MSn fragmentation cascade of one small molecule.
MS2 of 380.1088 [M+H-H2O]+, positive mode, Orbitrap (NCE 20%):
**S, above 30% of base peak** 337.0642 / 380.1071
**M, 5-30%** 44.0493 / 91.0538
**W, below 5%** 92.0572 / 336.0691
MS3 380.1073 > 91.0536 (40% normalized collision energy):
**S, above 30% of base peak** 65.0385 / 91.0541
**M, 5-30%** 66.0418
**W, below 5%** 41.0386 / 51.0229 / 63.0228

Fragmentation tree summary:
C17H22N3O3S2+ -(C10H15N3O3S2)-> C7H7+
Formula: C17H23N3O4S2
Putative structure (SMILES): CCS(=O)(=O)c1nnc(NC(=O)C(C)Oc2cc(C)ccc2C(C)C)s1
